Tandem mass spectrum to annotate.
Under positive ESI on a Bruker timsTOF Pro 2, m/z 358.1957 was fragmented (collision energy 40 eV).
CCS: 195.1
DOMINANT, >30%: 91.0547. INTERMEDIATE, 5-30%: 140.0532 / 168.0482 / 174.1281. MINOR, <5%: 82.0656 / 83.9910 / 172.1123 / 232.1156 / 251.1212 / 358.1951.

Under [M+H]+, neutral M equals 358.1957 - 1.0073 = 357.1884 Da.
Taking C20H27N3OS from the 45 candidates at 10 ppm (+2.6 ppm error, RDBE 9).
Here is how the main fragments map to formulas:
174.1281 C12H16N+, loss of C8H12N2OS
168.0482 C8H10NOS+, loss of C12H18N2
140.0532 C7H10NS+, loss of C13H18N2O
91.0547 C7H7+, loss of C13H21N3OS; benzyl/tropylium
Q: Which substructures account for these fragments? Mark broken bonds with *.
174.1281 *C1CCN(Cc2ccccc2)CC1
168.0482 *C(=O)c1cnc(C(C)(C)C)s1
140.0532 *c1cnc(C(C)(C)C)s1
91.0547 *Cc1ccccc1
The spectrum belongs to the C20H27N3OS compound CC(C)(C)c1ncc(C(=O)NC2CCN(Cc3ccccc3)CC2)s1.
